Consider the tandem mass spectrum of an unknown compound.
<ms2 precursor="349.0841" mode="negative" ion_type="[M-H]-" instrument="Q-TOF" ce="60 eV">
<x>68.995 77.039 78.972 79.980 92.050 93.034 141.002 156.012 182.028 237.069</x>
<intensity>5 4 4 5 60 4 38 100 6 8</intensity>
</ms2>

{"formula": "C14H17F3N2O3S", "smiles": "CC(=O)N1CC(NS(=O)(=O)c2ccccc2)CCC1C(F)(F)F"}
